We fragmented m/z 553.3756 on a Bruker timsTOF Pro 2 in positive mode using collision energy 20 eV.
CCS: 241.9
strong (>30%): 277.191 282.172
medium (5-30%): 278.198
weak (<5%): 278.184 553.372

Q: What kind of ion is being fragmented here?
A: [2M+H]+
Q: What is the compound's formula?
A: C16H24N2O2
